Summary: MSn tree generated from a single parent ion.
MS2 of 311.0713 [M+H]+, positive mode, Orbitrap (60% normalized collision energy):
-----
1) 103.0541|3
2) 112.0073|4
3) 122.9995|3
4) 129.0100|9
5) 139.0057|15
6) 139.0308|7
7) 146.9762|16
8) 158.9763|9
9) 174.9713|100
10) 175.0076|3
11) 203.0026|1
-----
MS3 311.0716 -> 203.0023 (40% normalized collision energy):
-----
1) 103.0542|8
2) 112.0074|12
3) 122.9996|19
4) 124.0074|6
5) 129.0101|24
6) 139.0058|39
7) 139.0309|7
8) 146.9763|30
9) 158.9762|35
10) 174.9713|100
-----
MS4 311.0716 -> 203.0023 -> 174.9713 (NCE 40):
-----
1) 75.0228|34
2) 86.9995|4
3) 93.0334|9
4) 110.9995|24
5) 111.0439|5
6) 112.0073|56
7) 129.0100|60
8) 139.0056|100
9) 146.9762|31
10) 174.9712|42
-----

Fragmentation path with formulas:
C15H17Cl2N2O+ -(C6H8N2)-> C9H9Cl2O+ -(C2H4)-> C7H5Cl2O+
FORMULA: C15H16Cl2N2O
SMILES: CCOc1c(Cl)cc(Cl)cc1CNCc1cccnc1
NAME: N-(3,5-dichloro-2-ethoxybenzyl)-N-(3-pyridinylmethyl)amine
